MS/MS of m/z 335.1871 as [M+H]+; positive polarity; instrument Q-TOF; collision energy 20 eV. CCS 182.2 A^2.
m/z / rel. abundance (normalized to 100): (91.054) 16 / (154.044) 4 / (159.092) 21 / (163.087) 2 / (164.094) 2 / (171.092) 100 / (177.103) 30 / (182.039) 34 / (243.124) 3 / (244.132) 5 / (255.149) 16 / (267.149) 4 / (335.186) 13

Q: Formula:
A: C20H22N4O
Q: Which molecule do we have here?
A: N-(5-{[(1-benzyl-1H-pyrazol-4-yl)methyl]amino}-2-methylphenyl)acetamide
Q: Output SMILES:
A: CC(=O)Nc1cc(NCc2cnn(Cc3ccccc3)c2)ccc1C
